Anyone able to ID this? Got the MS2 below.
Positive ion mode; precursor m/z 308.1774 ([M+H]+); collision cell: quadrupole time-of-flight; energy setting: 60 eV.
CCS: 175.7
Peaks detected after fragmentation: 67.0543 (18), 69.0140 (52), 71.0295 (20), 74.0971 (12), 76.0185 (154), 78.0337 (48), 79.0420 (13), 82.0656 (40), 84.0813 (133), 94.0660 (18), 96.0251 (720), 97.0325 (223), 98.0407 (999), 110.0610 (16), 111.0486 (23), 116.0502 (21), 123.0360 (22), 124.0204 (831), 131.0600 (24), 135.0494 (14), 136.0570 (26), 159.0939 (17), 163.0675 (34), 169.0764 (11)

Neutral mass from [M+H]+: 308.1774 - 1.0073 = 307.1701 Da.
Candidates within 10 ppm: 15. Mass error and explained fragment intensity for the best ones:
C9H22FN9S -0.5 ppm, 67%
C16H22FN3O2 +1.7 ppm, 98%
C11H23ClFN7 +4.5 ppm, 70%
C9H19F2N9O +6.7 ppm, 68%
Chosen: C16H22FN3O2. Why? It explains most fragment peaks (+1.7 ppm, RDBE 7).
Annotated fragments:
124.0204 C6H3FNO+, loss of C10H20N2O
98.0407 C5H5FN+, loss of C11H18N2O2
97.0325 C5H4FN+, loss of C11H19N2O2
96.0251 C5H3FN+, loss of C11H20N2O2
84.0813 C5H10N+, loss of C11H13FN2O2; tetrahydropyridinium (piperidine type)
78.0337 C5H4N+, loss of C11H19FN2O2
76.0185 C5H2N+, loss of C11H21FN2O2
Fragment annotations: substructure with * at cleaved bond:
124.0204 *C(=O)c1ccncc1F
98.0407 *c1ccncc1F
97.0325 *c1ccncc1F
96.0251 *c1ccncc1F
The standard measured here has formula C16H22FN3O2 and structure CC(C)N(C)C(=O)C1CCCN(C(=O)c2ccncc2F)C1.
